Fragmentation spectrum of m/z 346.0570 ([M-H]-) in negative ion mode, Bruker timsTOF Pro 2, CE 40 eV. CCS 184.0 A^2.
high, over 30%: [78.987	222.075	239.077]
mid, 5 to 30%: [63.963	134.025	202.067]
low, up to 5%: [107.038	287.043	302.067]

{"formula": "C14H15F2NO5S", "smiles": "CS(=O)(=O)c1cc(NC(=O)CC2CC(F)(F)C2)cc(C(=O)O)c1"}
